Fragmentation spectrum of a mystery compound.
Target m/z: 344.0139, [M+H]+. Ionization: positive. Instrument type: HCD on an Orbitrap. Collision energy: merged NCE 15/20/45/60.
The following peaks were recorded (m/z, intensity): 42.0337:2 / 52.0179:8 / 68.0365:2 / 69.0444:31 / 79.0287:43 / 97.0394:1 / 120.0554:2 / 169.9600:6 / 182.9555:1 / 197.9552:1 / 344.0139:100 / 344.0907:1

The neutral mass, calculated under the [M+H]+ assumption, is 344.0139 - 1.0073 = 343.0066 Da.
The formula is C14H10BrN5O (-0.7 ppm, RDBE 12).
Main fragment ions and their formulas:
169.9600 C6H5BrN+, loss of C8H6N4O
79.0287 C4H3N2+, loss of C10H8BrN3O
69.0444 C3H5N2+, loss of C11H6BrN3O
52.0179 C3H2N+, loss of C11H9BrN4O
Fragment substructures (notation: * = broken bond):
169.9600 *Nc1cccc(Br)c1
79.0287 *c1ccc(*)nn1
69.0444 *n1ccnc1
Final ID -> N(C(=O)c1ccc(-n2ccnc2)nn1)c1cccc(Br)c1 | C14H10BrN5O
